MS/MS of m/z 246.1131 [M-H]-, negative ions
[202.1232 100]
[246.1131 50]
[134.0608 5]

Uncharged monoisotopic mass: 247.1208. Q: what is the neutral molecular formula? C14H17NO3. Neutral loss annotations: CO2 (carbon dioxide) to 202.1232. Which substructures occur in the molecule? carboxylic acid, amide, benzene ring, piperidine. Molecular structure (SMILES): Cc1ccc(C(=O)N2CCCC(C(=O)O)C2)cc1. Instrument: Orbitrap ID-X. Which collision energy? 20% (normalized).
